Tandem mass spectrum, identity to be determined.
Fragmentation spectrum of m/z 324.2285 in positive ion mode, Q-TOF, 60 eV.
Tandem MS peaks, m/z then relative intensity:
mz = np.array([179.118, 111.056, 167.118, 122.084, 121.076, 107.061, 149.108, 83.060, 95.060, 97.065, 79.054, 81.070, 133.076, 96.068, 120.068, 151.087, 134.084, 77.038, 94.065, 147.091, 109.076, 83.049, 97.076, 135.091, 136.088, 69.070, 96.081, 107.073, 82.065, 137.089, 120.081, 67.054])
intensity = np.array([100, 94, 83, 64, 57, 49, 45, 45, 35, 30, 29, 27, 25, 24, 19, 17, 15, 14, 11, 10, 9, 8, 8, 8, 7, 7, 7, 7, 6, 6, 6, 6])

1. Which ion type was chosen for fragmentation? [M+H]+
2. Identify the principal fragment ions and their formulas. 179.118 C10H15N2O+; 167.118 C9H15N2O+; 111.056 C5H7N2O+
3. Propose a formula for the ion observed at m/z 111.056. C5H7N2O+
4. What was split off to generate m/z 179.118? C7H15NO2
5. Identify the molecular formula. C17H29N3O3
6. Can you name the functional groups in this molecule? alcohol; secondary amine; imidazole
7. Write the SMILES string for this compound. Cn1ccnc1C1OCCCC1CNCC1(CO)CCOCC1
8. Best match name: {4-[({[(2R,3S)-2-(1-methyl-1H-imidazol-2-yl)oxan-3-yl]methyl}amino)methyl]oxan-4-yl}methanol
